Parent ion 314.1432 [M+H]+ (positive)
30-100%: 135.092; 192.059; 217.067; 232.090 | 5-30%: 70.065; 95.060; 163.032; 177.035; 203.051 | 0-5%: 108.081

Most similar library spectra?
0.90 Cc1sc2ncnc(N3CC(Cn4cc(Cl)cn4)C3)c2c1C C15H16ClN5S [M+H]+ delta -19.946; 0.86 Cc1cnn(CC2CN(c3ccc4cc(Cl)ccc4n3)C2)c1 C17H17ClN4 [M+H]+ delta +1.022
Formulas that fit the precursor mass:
C16H19N5S (-0.6 ppm), C10H18F3N5O3 (-0.8 ppm), C13H20FN5OS (-4.3 ppm), C13H25F2NOS2 (+4.3 ppm); 16 CHNOPSFCl formulas within 5 ppm
Formula:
C16H19N5S
Fragment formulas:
232.090 C12H14N3S+; 217.067 C11H11N3S+; 192.059 C9H10N3S+; 135.092 C8H11N2+; 95.060 C5H7N2+
Interpret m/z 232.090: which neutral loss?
C4H6N2
2D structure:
CCc1cc2c(N3CC(Cn4cc(C)cn4)C3)ncnc2s1
Which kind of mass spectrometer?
Orbitrap ID-X
Which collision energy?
NCE 60
